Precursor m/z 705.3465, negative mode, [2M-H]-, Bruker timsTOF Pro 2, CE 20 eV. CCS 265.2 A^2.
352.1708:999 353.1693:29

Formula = C17H27N3O3S
Precursor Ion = C34H53N6O6S2-
